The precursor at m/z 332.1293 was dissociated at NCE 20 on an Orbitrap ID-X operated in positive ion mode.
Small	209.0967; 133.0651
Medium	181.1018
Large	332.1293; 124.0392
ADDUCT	[M+H]+
CANDIDATE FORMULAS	C18H18FNO4 (+0.1 ppm), C13H21F4NO2S (-2.7 ppm), C11H15F6N5 (-3.4 ppm), C21H17NO3 (+3.6 ppm); 30 CHNOPSFCl formulas within 5 ppm
FORMULA	C21H17NO3
FRAGMENTS	209.0967 C15H13O+; 181.1018 C14H13+; 124.0392 C6H6NO2+
SMILES	Cc1ccc(C(=O)C(OC(=O)c2ccncc2)c2ccccc2)cc1
